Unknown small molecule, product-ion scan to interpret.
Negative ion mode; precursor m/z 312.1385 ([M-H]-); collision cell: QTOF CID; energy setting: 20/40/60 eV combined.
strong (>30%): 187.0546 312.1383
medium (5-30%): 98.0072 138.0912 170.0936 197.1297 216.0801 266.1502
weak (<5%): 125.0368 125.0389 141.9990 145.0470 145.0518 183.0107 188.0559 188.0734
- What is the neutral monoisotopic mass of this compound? 313.1460
- What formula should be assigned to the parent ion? C14H22N3O3S-
- Fragment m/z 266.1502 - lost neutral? CH2S
- Write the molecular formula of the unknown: C14H23N3O3S
- From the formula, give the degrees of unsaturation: 5
- Identify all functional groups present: amide; thioether
- Inferred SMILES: CN(C)C(=O)CNC(=O)C1CSCN1C(=O)C1CCCC1
- Give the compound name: 2-[(3-cyclopentanecarbonyl-1,3-thiazolidin-4-yl)formamido]-N,N-dimethylacetamide
